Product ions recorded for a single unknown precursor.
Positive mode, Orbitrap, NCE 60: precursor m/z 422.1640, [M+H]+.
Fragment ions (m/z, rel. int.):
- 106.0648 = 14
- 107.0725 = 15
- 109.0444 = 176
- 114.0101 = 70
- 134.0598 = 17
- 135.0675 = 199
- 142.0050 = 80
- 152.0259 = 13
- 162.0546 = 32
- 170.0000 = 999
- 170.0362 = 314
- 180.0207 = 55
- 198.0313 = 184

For [M+H]+ the neutral molecule weighs 422.1640 - 1.0073 = 421.1567.
There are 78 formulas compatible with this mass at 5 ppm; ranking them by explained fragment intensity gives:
C20H25FN3O4P +0.1 ppm, 100%
C21H25ClFN3O3 -0.3 ppm, 100%
C19H21F2N5O4 +1.3 ppm, 100%
C16H22F3N5O5 -1.4 ppm, 100%
C19H21F2N5O4 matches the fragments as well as C21H25ClFN3O3; still, the formula is C21H25ClFN3O3 (-0.3 ppm, RDBE 10).
My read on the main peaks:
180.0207 C9H7ClNO+, loss of C12H19FN2O2
162.0546 C9H8NO2+, loss of C12H18ClFN2O
109.0444 C7H6F+, loss of C14H20ClN3O3; fluorobenzyl
These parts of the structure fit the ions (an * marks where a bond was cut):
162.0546 *C(=O)c1cc(*)c(N)cc1OCC
109.0444 *Cc1ccc(F)cc1
Assign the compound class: Phenol ethers / Aminophenyl ethers
The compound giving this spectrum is Mosapride, C21H25ClFN3O3, SMILES CCOc1cc(N)c(Cl)cc1C(=O)NCC1CN(Cc2ccc(F)cc2)CCO1.
